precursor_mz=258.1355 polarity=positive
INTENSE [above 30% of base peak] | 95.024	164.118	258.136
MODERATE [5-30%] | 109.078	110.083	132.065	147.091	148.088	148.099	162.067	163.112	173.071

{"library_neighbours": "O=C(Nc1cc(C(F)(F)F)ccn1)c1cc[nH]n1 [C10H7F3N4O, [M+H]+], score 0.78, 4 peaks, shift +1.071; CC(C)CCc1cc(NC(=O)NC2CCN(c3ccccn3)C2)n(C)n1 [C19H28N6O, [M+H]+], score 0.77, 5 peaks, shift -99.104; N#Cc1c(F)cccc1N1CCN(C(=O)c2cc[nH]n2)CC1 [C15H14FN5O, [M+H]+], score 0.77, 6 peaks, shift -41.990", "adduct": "[M+H-H2O]+", "formula": "C13H17N5O2", "fragments": "164.118 C9H14N3+, 162.067 C8H8N3O+, 147.091 C9H11N2+, 109.078 C6H9N2+, 95.024 C4H3N2O+", "rdbe": "8", "smiles": "Cc1nn(C)cc1C1OCCC1NC(=O)c1cc[nH]n1", "instrument": "Bruker timsTOF Pro 2", "collision_energy": "stepped 20/40/60 eV", "ccs": "158.1"}
